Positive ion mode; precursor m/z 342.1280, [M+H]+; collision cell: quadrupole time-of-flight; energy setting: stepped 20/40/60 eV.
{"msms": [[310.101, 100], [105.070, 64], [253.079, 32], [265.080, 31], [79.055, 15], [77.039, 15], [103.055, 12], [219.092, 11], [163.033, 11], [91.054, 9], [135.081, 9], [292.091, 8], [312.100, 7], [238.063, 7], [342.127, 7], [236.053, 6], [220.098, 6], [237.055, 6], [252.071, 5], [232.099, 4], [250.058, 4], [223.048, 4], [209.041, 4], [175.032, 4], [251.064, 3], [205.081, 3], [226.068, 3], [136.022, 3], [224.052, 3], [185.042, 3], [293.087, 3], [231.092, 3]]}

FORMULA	C18H19N3O2S
SMILES	COCc1cccc(CNC(=O)Cn2ccc(-c3ccsc3)n2)c1
